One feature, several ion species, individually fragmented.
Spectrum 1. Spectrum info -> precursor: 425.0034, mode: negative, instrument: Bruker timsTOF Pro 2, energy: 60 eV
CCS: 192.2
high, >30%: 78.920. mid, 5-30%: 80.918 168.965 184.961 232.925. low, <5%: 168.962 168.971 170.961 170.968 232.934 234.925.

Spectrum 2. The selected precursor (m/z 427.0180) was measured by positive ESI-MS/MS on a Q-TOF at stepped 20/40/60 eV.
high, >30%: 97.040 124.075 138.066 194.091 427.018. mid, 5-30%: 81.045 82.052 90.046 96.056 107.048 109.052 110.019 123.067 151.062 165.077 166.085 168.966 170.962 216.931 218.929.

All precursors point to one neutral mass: 426.0107 from 425.0034 as [M-H]-; 426.0107 from 427.0180 as [M+H]+.
Chemical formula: C14H15BrN6O3S
Write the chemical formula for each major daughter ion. from the [M-H]- precursor, 168.965 C7H6Br-; 78.920 Br-
Can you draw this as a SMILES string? Cc1nc(Cn2nnc(NS(=O)(=O)c3ccc(Br)c(C)c3)c2C)no1
